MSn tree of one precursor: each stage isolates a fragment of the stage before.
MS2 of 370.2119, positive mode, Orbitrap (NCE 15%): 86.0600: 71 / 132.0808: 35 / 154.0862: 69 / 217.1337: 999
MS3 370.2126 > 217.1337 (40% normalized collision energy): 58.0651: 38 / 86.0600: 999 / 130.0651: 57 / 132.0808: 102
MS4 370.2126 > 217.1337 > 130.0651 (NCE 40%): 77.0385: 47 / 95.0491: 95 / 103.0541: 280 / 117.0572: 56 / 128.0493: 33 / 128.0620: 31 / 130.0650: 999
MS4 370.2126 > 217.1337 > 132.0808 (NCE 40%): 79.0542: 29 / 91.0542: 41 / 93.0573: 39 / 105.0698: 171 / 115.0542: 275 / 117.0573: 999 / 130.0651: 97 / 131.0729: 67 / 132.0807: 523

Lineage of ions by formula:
C21H28N3O3+ -(C8H11NO2)-> C13H17N2O+ -(C4H9NO)-> C9H8N+
C21H28N3O3+ -(C8H11NO2)-> C13H17N2O+ -(C4H7NO)-> C9H10N+
{"adduct": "[M+H]+", "formula": "C21H27N3O3", "smiles": "N1(C(=O)C(C)NC(=O)C2CCC2)CCOCC1Cc1c[nH]c2ccccc12"}
